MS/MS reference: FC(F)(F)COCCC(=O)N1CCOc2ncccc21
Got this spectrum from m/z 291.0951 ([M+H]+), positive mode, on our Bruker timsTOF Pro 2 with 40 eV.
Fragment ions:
+ [≤ 5 %]: 78.0345
++ [5–30 %]: 82.0659 [C5H8N+]	92.0502	109.0768	113.0218 [C3H4F3O+]	119.0613
+++ [> 30 %]: 137.0718
Ion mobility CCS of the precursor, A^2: 155.8
